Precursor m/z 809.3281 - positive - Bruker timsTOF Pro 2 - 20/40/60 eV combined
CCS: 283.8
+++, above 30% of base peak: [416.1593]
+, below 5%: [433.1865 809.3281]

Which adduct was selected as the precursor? [2M+Na]+
Anyone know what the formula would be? C22H23N3O4
